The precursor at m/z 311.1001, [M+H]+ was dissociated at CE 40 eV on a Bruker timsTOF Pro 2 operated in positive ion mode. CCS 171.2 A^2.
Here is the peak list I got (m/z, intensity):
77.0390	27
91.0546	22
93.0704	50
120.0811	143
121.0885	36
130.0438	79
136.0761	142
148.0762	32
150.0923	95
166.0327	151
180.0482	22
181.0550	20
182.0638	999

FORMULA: C13H18N4OS2
GROUPS: methoxy; aniline nitrogen; thioether; pyridine
SMILES: CCNc1nnc(SCc2ncc(C)c(OC)c2C)s1
